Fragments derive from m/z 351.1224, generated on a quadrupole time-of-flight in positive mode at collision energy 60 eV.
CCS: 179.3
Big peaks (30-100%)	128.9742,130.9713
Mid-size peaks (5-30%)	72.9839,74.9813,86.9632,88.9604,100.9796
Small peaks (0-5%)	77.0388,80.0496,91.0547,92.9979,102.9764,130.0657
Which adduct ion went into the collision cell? [M+H]+. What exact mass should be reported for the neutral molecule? 350.1146. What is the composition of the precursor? C16H20ClN4O3+. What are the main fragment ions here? 128.9742 C5H2ClO2+; 100.9796 C4H2ClO+; 72.9839 C3H2Cl+. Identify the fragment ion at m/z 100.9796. C4H2ClO+. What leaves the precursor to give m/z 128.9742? C11H18N4O. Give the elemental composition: C16H19ClN4O3. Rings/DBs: 9. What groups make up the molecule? amide; methoxy; pyrrolidine; furan; aryl chloride. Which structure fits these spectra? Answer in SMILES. COCc1n[nH]c(C2CN(C(=O)c3ccoc3Cl)CC2C2CC2)n1.
